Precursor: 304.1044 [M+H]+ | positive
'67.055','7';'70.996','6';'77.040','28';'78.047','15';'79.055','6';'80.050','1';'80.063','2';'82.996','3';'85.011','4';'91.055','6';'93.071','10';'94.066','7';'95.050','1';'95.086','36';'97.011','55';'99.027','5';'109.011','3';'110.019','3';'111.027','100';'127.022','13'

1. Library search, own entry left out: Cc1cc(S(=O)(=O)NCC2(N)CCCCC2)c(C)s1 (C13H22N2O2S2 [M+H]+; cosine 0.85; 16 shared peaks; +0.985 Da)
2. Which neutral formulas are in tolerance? C13H21NO3S2 (+2.8 ppm), C11H18N3O5P (-4.2 ppm), C8H19F2N5OS2 (-9.2 ppm); 40 CHNOPSFCl formulas within 10 ppm
3. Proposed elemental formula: C13H21NO3S2
4. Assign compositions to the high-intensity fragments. 111.027 C6H7S+, 97.011 C5H5S+, 95.086 C7H11+, 78.047 C6H6+, 77.040 C6H5+
5. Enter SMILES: Cc1cc(S(=O)(=O)NC2CCCCC2CO)c(C)s1
6. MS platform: Bruker timsTOF Pro 2
7. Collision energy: 60 eV
8. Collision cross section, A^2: 163.6
